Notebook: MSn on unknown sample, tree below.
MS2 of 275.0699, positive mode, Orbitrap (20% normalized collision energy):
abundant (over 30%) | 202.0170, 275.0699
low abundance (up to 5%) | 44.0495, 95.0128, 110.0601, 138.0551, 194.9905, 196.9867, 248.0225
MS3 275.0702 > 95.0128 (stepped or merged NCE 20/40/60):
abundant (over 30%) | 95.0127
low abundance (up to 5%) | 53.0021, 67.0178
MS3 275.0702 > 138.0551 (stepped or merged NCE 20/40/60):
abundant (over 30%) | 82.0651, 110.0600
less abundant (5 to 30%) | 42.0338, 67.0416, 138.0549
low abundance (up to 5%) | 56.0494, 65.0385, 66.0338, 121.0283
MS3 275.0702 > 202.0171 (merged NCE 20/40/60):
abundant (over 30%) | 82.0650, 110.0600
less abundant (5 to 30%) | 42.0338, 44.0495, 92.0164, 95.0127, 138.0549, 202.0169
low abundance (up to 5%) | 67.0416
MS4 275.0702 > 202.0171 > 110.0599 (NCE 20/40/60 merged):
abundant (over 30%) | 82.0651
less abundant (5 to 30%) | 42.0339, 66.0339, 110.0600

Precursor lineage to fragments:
C10H15N2O5S+ -(C5H12N2O3S)-> C5H3O2+
C10H15N2O5S+ -(C3H7NO3S)-> C7H8NO2+
C10H15N2O5S+ -(C3H7NO)-> C7H8NO4S+ -(CO3S)-> C6H8NO+
1. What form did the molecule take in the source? [M+H]+
2. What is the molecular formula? C10H14N2O5S
3. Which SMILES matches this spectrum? CN(C)S(=O)(=O)c1ccc(C(=O)N2CC(O)C2)o1
